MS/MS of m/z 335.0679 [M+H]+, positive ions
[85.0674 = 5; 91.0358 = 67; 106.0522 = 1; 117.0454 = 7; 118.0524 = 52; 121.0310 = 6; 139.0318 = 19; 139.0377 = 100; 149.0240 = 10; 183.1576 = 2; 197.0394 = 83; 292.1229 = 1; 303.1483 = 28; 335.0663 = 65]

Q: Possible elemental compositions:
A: C13H13F3N2O3S (+2.2 ppm), C11H15F4O5P (+3.9 ppm), C15H14N2O5S (-5.1 ppm), C16H12F2N2O2S (+5.6 ppm); 105 CHNOPSFCl formulas within 10 ppm
Q: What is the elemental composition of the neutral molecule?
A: C13H13F3N2O3S
Q: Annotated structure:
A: CC(Cc1nc(-c2ccc(S(C)(=O)=O)cc2)no1)C(F)(F)F
Q: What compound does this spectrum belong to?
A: 3-(4-methanesulfonylphenyl)-5-(3,3,3-trifluoro-2-methylpropyl)-1,2,4-oxadiazole
Q: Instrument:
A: Bruker timsTOF Pro 2
Q: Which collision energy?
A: stepped 20/40/60 eV
